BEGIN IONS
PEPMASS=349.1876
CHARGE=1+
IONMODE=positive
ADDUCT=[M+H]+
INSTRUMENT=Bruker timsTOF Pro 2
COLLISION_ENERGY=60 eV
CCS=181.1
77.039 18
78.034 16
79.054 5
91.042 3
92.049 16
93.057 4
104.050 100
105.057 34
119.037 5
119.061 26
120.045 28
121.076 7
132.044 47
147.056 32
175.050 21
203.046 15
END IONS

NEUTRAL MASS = 348.1798
FORMULA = C17H24N4O4
SMILES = O=C(CNc1cccc(C(=O)N2CCCC(CO)C2)c1)NC(=O)NC
